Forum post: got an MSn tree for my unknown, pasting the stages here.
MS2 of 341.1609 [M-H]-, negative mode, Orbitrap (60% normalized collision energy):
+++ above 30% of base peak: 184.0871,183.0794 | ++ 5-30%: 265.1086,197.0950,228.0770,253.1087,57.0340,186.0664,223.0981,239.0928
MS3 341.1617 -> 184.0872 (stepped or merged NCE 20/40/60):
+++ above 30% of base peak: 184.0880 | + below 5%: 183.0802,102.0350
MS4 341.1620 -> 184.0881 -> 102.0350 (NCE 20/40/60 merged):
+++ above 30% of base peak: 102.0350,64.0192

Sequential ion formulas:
C18H21N4O3- -(C7H11NO3)-> C11H10N3- -(C4H6N2)-> C7H4N-
Formula: C18H22N4O3
Smiles: O=C(c1ccc(-c2n[nH]c(C3CC3)n2)cc1)N1CCOCC1CCO
